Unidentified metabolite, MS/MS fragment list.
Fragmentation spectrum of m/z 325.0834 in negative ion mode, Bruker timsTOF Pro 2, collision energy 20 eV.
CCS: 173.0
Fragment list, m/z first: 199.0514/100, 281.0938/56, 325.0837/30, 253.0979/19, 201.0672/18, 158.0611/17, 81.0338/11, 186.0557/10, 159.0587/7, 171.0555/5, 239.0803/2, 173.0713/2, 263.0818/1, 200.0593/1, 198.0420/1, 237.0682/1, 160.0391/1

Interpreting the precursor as [M-H]- gives M = 325.0834 + 1.0073, i.e. 326.0907 Da.
Filtering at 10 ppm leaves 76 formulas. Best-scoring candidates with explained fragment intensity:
C17H14N2O5 +1.2 ppm, 97%
C15H16F2N2O2S +1.9 ppm, 100%
C14H15FN2O6 -2.3 ppm, 100%
C11H15N6O4P +4.4 ppm, 100%
Parsimony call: C17H14N2O5 (+1.2 ppm, RDBE 12) beats C14H15FN2O6, which covers the fragments equally but needs more heteroatom kinds.
How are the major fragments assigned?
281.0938 C16H13N2O3-, loss of carbon dioxide (CO2)
253.0979 C15H13N2O2-, loss of C2O3
201.0672 C11H9N2O2-, loss of C6H4O3
199.0514 C11H7N2O2-, loss of C6H6O3
186.0557 C11H8NO2-, loss of C6H5NO3
158.0611 C10H8NO-, loss of C7H5NO4
81.0338 C5H5O-, loss of C12H8N2O4
Confirmed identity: 4-[(furan-2-yl)methyl]-1,5-dioxo-1H,2H,3H,3aH,4H,5H-pyrrolo[1,2-a]quinazoline-3a-carboxylic acid, C17H14N2O5, c1ccc2c(c1)C(=O)N(Cc1ccco1)C1(C(=O)O)CCC(=O)N21
